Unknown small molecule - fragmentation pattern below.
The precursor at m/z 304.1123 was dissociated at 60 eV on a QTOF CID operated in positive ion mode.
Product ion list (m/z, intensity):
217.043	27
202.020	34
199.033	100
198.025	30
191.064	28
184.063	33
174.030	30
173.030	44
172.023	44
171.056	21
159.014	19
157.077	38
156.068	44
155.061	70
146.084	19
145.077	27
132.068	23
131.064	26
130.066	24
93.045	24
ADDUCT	[M+H]+
NEUTRAL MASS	303.1041
PRECURSOR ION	C15H18N3O2S+
FRAGMENTS	217.043 C11H9N2OS+; 202.020 C10H6N2OS+; 199.033 C11H7N2S+; 198.025 C11H6N2S+; 191.064 C10H11N2S+; 173.030 C10H7NS+; 172.023 C10H6NS+; 93.045 C5H5N2+
FORMULA	C15H17N3O2S
RDBE	9
GROUPS	alcohol, urea, pyridine, thiophene
SMILES	C1(CO)(NC(=O)Nc2cccnc2-c2ccc(C)s2)CC1
NAME	3-[1-(hydroxymethyl)cyclopropyl]-1-[2-(5-methylthiophen-2-yl)pyridin-3-yl]urea
